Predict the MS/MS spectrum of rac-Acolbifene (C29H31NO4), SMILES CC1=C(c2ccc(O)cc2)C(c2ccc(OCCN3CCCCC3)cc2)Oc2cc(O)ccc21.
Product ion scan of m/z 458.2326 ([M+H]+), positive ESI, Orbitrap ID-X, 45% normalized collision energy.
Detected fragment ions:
- strong, > 30 %: 112.1119 [C7H14N+]
- medium, 5–30 %: 84.0805 [C5H10N+],85.0884 [C5H11N+]
- weak, ≤ 5 %: 253.0863 [C16H13O3+],98.0962 [C6H12N+],69.0696 [C5H9+],56.0494 [C3H6N+]
